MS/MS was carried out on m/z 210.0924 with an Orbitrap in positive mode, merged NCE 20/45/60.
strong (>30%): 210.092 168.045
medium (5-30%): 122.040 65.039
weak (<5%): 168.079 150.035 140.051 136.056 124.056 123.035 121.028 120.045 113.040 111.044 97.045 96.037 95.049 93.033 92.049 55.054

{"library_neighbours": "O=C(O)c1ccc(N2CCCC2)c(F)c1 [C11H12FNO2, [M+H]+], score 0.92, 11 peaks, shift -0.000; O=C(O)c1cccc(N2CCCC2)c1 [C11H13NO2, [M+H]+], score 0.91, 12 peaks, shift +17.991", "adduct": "[M+H]+", "candidate_formulas": "C11H12FNO2 (-0.4 ppm), C6H13ClFN5 (+3.7 ppm)", "formula": "C11H12FNO2", "smiles": "O=C(O)c1ccc(F)c(N2CCCC2)c1", "name": "4-fluoro-3-(pyrrolidin-1-yl)benzoic acid"}
